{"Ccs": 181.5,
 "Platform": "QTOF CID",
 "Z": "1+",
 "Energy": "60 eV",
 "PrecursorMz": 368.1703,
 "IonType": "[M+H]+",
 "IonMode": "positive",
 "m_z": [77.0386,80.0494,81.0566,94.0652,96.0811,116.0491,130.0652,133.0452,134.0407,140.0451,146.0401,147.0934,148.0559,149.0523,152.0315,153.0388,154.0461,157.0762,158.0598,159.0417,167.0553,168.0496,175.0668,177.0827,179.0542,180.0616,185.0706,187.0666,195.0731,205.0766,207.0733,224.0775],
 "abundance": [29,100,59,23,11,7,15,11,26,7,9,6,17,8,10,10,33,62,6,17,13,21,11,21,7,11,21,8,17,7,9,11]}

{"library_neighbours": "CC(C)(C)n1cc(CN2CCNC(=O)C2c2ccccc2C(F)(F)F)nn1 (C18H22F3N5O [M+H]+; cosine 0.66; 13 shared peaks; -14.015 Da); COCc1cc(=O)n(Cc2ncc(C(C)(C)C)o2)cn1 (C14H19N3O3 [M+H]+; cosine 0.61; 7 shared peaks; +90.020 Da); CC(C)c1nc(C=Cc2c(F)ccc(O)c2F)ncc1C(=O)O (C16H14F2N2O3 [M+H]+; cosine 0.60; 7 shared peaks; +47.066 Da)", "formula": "C17H20F3N5O", "precursor_ion": "C17H21F3N5O+", "fragments": "195.0731 C10H9F2N2+, 185.0706 C11H9N2O+, 180.0616 C10H8F2N+, 159.0417 C8H6F3+, 157.0762 C10H9N2+, 154.0461 C8H6F2N+, 130.0652 C9H8N+, 77.0386 C6H5+", "diagnostic_ions": "77.0386 = phenyl", "smiles": "CC(C)n1cc(CN2CCNC(=O)C2c2ccccc2C(F)(F)F)nn1"}
